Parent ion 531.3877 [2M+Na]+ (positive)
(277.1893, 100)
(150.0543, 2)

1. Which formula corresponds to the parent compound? C14H26N2O2
2. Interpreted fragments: 277.1893 C14H26N2NaO2+
3. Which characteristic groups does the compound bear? alcohol; urea; piperidine
4. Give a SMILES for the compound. CC1CCCC(NC(=O)N2CCCC(O)C2)CC1
5. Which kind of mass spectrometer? Bruker timsTOF Pro 2
6. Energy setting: 60 eV
7. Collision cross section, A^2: 236.8
